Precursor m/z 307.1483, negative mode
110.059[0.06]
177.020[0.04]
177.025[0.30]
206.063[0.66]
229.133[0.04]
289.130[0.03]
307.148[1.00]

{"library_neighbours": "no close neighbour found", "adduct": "[M-H]-", "formula": "C16H24N2O2S", "fragments": "206.063 C11H12NOS-, 177.025 C9H7NOS-, 110.059 C6H8NO-", "smiles": "CCSc1ccc(C(C)NC(=O)N2CCCC(O)C2)cc1", "instrument": "Bruker timsTOF Pro 2", "collision_energy": "20 eV", "ccs": "179.5"}
